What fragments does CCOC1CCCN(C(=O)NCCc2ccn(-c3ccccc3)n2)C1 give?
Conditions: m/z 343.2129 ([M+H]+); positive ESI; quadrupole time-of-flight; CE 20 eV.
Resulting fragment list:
Intense [above 30% of base peak] | 214.0983, 130.1236
Moderate [5-30%] | 343.2135, 84.0813
CCS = 179.6
